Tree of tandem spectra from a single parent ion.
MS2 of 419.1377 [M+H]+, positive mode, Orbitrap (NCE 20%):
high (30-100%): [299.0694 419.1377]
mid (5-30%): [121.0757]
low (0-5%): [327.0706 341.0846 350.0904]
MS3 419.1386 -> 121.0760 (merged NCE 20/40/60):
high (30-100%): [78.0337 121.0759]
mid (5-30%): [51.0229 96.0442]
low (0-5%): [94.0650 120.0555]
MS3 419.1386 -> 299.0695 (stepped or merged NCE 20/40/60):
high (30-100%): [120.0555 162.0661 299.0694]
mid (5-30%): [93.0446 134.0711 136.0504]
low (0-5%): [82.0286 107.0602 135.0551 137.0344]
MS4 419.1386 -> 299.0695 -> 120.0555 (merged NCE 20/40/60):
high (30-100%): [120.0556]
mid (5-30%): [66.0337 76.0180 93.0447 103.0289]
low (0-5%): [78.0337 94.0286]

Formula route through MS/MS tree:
C22H20ClN6O+ -(C15H11ClN4O)-> C7H9N2+
C22H20ClN6O+ -(C7H8N2)-> C15H12ClN4O+ -(C9H6ClNO)-> C6H6N3+
FORMULA: C22H19ClN6O
SMILES: Clc1ccc(-c2nnc(-c3cccnc3N3CCN(c4ccccn4)CC3)o2)cc1
NAME: 1-{3-[5-(4-CHLOROPHENYL)-1,3,4-OXADIAZOL-2-YL]PYRIDIN-2-YL}-4-(PYRIDIN-2-YL)PIPERAZINE
